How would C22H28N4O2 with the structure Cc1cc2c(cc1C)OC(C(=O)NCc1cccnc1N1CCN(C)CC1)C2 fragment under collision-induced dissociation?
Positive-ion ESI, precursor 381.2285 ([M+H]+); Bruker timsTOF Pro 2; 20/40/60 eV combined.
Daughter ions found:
82.066:15 = C5H8N+
92.050:10 = C6H6N+
109.077:11 = C6H9N2+
121.077:25 = C7H9N2+
133.077:52 = C8H9N2+
147.087:14
159.092:7 = C10H11N2+
175.111:7
178.134:22 = C10H16N3+
190.134:27 = C11H16N3+
381.229:100 = C22H29N4O2+
CCS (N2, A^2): 189.4
